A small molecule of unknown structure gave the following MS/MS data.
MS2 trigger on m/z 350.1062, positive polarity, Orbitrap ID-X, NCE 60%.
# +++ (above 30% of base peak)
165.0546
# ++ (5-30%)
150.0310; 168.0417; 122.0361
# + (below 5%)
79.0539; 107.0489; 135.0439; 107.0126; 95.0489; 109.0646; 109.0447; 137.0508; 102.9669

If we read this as [M+H]+, the neutral should be 350.1062 - 1.0073 = 349.0989 Da.
Mass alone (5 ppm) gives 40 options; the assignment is C17H19NO5S, error +1.5 ppm, RDBE 9.
Candidate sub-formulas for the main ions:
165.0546 C9H9O3+, loss of C8H11NO2S
150.0310 C8H6O3+, loss of C9H14NO2S
122.0361 C7H6O2+, loss of C10H14NO3S
Fragment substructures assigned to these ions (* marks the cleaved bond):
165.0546 *C(=O)c1c(OC)cccc1OC
The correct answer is ethyl 5-(2,6-dimethoxybenzamido)-3-methylthiophene-2-carboxylate, C17H19NO5S, SMILES CCOC(=O)c1sc(NC(=O)c2c(OC)cccc2OC)cc1C.
